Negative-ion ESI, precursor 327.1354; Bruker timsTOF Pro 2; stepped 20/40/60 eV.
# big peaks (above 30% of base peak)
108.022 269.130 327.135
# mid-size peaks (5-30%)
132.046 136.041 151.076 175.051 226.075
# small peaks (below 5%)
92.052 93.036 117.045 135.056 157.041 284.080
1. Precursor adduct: [M-H]-
2. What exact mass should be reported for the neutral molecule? 328.1423
3. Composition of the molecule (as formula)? C18H20N2O4
4. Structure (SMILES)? CCCOc1ccc(OCC(=O)Nc2ccc(C(N)=O)cc2)cc1
